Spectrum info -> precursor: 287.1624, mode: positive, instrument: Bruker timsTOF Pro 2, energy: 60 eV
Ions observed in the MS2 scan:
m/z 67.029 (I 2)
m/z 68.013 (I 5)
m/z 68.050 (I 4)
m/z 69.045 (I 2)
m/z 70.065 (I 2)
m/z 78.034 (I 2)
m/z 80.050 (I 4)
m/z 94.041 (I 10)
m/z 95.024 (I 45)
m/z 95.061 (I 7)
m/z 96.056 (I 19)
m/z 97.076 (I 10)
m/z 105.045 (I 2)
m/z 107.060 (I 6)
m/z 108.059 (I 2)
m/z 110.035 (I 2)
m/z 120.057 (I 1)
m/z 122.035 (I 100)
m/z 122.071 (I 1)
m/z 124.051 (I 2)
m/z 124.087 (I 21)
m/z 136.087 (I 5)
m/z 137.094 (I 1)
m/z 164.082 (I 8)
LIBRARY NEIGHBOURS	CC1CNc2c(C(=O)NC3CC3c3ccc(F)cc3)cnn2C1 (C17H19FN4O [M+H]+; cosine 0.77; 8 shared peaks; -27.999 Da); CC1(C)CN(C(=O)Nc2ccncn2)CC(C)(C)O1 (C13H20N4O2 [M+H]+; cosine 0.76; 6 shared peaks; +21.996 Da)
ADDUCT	[M+H]+
NEUTRAL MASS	286.1542
CANDIDATE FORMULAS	C12H23N4O2P (-2.6 ppm), C14H18N6O (+3.2 ppm), C13H23ClN4O (-3.2 ppm), C9H18F4N6 (+7.7 ppm), C11H24F2N2O2S (+8.6 ppm); 19 CHNOPSFCl formulas within 10 ppm
FORMULA	C14H18N6O
FRAGMENTS	164.082 C8H10N3O+, 124.087 C6H10N3+, 122.035 C5H4N3O+, 97.076 C5H9N2+, 96.056 C4H6N3+, 95.061 C5H7N2+, 95.024 C4H3N2O+, 94.041 C4H4N3+
SMILES	CC1CNc2c(C(=O)N3CCCc4n[nH]cc43)cnn2C1
